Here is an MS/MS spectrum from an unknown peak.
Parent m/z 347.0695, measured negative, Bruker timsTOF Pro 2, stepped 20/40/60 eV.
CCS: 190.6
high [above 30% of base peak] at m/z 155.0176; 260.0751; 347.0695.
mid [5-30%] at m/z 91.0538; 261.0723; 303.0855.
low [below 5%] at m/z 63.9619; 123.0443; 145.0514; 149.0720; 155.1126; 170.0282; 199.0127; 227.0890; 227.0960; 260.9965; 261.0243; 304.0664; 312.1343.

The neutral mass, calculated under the [M-H]- assumption, is 347.0695 + 1.0073 = 348.0768 Da.
With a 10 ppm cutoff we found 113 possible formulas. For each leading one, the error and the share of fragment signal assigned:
C10H17N6O4PS -0.5 ppm, 89%
C11H17ClN6O3S -1.0 ppm, 89%
C14H18F2N2O2S2 -2.9 ppm, 90%
C9H21N2O8PS +3.3 ppm, 89%
C16H16N2O5S -3.5 ppm, 91%
Parsimony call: C16H16N2O5S (-3.5 ppm, RDBE 10) beats C14H18F2N2O2S2, which covers the fragments equally but needs more heteroatom kinds.
Fragments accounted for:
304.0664 C15H14NO4S-, loss of isocyanic acid (CHNO)
261.0723 C13H13N2O2S-, loss of C3H2O3
260.0751 C14H14NO2S-, loss of C2HNO3
170.0282 C7H8NO2S-, loss of C9H7NO3
155.0176 C7H7O2S-, loss of C9H8N2O3
149.0720 C8H9N2O-, loss of C8H6O4S
91.0538 C7H7-, loss of C9H8N2O5S
Annotated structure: 3-{[carbamoyl(phenyl)methyl]sulfamoyl}-2-methylbenzoic acid (C16H16N2O5S), Cc1c(C(=O)O)cccc1S(=O)(=O)NC(C(N)=O)c1ccccc1
